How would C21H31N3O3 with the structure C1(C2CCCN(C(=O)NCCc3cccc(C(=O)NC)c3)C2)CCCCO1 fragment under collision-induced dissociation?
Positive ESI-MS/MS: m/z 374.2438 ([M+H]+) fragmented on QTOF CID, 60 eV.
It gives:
170.1547|100% [C10H20NO+]
79.0552|65% [C6H7+]
110.0969|63% [C7H12N+]
96.0814|58% [C6H10N+]
91.0549|56% [C7H7+]
81.0707|54% [C6H9+]
84.0817|52% [C5H10N+]
93.0703|50% [C7H9+]
77.0394|45% [C6H5+]
105.0704|41% [C8H9+]
70.0661|31% [C4H8N+]
174.0559|31% [C10H8NO2+]
